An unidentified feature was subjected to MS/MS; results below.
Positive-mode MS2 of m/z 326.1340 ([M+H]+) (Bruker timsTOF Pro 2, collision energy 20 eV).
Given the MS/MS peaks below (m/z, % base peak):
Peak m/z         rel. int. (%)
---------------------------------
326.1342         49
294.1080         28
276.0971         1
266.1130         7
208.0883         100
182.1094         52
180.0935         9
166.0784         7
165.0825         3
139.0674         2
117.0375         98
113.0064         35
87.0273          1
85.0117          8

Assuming [M+H]+, what neutral mass results? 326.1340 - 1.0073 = 325.1267 Da.
formula_candidates=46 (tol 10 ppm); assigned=C15H20FN3O2S; error=+2.1 ppm; rdbe=7
Product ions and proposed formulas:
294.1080 C14H17FN3OS+, loss of methanol (CH4O)
266.1130 C13H17FN3S+, loss of C2H4O2
208.0883 C10H11FN3O+, loss of C5H10OS
182.1094 C9H13FN3+, loss of C6H8O2S
180.0935 C9H11FN3+, loss of C6H10O2S
166.0784 C8H9FN3+, loss of C7H12O2S
165.0825 C9H10FN2+, loss of C6H11NO2S
117.0375 C5H9OS+, loss of C10H12FN3O
Suggested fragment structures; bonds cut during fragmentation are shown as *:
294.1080 *C1(C(=O)N2CCN(c3cccc(F)n3)CC2)CCSC1
208.0883 *C(=O)N1CCN(c2cccc(F)n2)CC1
182.1094 *N1CCN(c2cccc(F)n2)CC1
180.0935 *N1CCN(c2cccc(F)n2)CC1
We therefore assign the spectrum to COC1(C(=O)N2CCN(c3cccc(F)n3)CC2)CCSC1, a compound of formula C15H20FN3O2S.
